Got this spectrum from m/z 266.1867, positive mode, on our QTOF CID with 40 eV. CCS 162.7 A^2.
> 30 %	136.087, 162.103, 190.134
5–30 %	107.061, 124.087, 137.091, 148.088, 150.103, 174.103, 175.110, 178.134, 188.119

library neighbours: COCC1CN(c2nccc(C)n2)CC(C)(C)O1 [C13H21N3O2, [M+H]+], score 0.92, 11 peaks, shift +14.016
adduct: [M+H]+
formula: C14H23N3O2
fragments: 190.134 C11H16N3+, 162.103 C9H12N3+, 136.087 C7H10N3+, 124.087 C6H10N3+, 107.061 C6H7N2+
smiles: COCC1CN(c2ncc(C)c(C)n2)CC(C)(C)O1
